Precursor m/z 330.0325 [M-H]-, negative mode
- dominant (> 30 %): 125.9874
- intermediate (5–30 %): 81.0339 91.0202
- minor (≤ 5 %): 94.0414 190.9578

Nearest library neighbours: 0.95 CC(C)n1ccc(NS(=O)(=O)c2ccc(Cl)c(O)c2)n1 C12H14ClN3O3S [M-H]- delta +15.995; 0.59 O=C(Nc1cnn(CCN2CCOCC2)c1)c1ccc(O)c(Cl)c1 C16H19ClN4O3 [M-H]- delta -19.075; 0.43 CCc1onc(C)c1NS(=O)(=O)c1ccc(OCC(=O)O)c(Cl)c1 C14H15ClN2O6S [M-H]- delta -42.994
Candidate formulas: C12H14ClN3O4S (+1.3 ppm), C13H9F4N3OS (-1.4 ppm), C13H12F3N3S2 (-8.1 ppm), C15H10FN3O3S (-8.8 ppm), C9H13F3N3O3PS (+9.2 ppm); 89 CHNOPSFCl formulas within 10 ppm
Formula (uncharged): C12H14ClN3O4S
Best-matching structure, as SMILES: COCCn1ccc(NS(=O)(=O)c2ccc(Cl)c(O)c2)n1
MS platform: Bruker timsTOF Pro 2
Energy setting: 60 eV
Collision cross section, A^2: 163.5
